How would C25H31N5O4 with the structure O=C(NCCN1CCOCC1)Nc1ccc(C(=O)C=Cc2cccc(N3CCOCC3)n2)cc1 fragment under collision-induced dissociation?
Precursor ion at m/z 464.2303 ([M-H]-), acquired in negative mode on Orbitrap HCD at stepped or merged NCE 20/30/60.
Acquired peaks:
dominant (30-100%): [308.1392]
intermediate (5-30%): [92.0500,239.0816,464.2287]
minor (0-5%): [211.0869,264.1134,278.1288]
